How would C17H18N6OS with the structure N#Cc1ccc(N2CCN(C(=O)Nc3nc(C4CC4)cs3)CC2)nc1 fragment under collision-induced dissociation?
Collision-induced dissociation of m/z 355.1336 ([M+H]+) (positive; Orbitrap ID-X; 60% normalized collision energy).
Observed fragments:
<pre>
65.038; 13
70.995; 14
85.969; 27
99.026; 19
138.996; 88 <C5H3N2OS+>
146.071; 89 <C8H8N3+>
157.007; 54
167.027; 100 <C7H7N2OS+>
</pre>
